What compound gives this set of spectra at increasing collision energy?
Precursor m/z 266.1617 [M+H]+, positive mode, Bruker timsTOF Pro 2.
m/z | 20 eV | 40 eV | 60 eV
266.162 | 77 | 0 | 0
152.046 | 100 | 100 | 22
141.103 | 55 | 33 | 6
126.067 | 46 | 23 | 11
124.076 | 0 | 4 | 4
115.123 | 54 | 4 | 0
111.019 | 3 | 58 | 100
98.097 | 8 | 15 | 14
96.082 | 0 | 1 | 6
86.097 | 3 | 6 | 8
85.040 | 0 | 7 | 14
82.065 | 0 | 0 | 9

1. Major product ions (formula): 152.046 C6H6N3O2+, 141.103 C7H13N2O+, 126.067 C5H8N3O+, 115.123 C6H15N2+, 98.097 C6H12N+, 85.040 C3H5N2O+
2. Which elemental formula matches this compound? C12H19N5O2
3. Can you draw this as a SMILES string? n1cnc(NC(=O)NC2CCNC2(C)C)cc1OC
